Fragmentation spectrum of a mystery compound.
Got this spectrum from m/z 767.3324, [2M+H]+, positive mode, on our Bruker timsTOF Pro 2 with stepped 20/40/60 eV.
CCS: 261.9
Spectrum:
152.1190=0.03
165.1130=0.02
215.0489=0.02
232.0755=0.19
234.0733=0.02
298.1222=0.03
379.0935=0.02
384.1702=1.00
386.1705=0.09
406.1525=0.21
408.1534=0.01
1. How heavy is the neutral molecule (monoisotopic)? 383.1627
2. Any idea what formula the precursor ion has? C32H51N10O8S2+
3. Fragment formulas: 384.1702 C16H26N5O4S+
4. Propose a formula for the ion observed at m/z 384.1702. C16H26N5O4S+
5. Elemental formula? C16H25N5O4S
6. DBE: 7
7. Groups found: sulfonamide, urea, piperidine, pyrazole
8. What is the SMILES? CC1(C)COc2c(S(=O)(=O)N3CCCC(N4CCNC4=O)C3)cnn2C1
